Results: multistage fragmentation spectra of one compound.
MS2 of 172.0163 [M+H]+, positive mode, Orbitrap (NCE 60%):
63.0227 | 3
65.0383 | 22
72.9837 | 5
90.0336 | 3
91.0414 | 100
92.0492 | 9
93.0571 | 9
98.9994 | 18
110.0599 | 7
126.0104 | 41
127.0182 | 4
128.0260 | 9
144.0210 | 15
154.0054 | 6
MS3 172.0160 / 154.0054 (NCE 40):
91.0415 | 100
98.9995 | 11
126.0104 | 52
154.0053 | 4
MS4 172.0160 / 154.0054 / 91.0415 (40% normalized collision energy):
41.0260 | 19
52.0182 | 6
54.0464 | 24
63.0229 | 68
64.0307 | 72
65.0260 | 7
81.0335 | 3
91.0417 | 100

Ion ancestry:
C7H7ClNO2+, minus H2O gives C7H5ClNO+, minus CClO gives C6H5N+
FORMULA: C7H6ClNO2
SMILES: Cc1c(Cl)cncc1C(=O)O
NAME: 5-Chloro-4-methylnicotinic acid
